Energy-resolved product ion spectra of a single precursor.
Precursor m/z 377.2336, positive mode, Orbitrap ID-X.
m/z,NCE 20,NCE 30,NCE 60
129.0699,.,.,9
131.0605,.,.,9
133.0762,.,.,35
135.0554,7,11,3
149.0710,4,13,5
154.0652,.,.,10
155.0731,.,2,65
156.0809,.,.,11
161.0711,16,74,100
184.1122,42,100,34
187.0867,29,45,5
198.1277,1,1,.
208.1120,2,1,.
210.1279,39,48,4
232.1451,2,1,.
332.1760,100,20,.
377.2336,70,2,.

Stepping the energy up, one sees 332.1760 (C21H22N3O+) lose its lead to 161.0711 (C9H9N2O+).
How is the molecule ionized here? [M+H]+
Fragment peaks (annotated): 332.1760 C21H22N3O+, 210.1279 C15H16N+, 187.0867 C11H11N2O+, 184.1122 C13H14N+, 161.0711 C9H9N2O+, 156.0809 C11H10N+, 155.0731 C11H9N+, 154.0652 C11H8N+
Identify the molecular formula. C23H28N4O
Connectivity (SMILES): C1CN(c2ncccc2C(=O)N(C)C)CCC1c1c[nH]c2c(CC)cccc12
